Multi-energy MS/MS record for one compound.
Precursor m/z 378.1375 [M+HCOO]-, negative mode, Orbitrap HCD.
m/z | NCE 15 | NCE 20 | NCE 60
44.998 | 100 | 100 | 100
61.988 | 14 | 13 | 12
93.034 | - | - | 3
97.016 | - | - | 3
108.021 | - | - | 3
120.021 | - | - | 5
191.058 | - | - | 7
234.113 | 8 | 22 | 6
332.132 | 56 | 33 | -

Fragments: 332.132 C18H22NO3S-; 234.113 C13H16NO3-
Formula: C18H23NO3S
Smiles: CC(C)Oc1ccc(C(=O)NCC(C)(O)Cc2ccsc2)cc1
